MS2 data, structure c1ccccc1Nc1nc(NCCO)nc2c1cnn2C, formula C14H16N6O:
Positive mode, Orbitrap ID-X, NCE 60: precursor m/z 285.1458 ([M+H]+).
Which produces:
44.0495;3 <C2H6N+>,
77.0386;13 <C6H5+>,
94.0651;3 <C6H8N+>,
95.0491;17,
104.0495;2,
105.0448;6,
119.0604;3,
121.0509;4,
123.0666;4,
147.0667;6 <C7H7N4+>,
148.0619;6 <C6H6N5+>,
149.0822;3,
182.0715;4,
199.0980;20,
224.0932;100 <C12H10N5+>,
225.1139;4,
239.1042;5 <C12H11N6+>,
241.1197;6 <C12H13N6+>,
250.1087;3 <C14H12N5+>,
267.1354;10 <C14H15N6+>
